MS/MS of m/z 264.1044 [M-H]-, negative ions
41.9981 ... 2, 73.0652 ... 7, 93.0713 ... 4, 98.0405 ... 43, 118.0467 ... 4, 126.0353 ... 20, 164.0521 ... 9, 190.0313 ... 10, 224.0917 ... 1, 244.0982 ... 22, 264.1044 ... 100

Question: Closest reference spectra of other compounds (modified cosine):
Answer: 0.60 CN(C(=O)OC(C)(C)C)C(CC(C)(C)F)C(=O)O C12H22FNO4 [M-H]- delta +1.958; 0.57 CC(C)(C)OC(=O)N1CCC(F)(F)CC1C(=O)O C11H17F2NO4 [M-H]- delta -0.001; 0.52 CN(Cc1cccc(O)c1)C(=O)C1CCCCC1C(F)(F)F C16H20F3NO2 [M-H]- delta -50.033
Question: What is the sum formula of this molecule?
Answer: C11H17F2NO4
Question: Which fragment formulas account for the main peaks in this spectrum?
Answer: 244.0982 C11H15FNO4-; 118.0467 C5H6F2N-; 98.0405 C5H5FN-; 73.0652 C4H9O-
Question: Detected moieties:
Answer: carboxylic acid; carbamate; pyrrolidine
Question: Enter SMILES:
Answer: CC(C)(C)OC(=O)N1CC(F)(F)CC1(C)C(=O)O
Question: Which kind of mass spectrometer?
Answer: Orbitrap ID-X
Question: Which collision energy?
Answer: NCE 20%
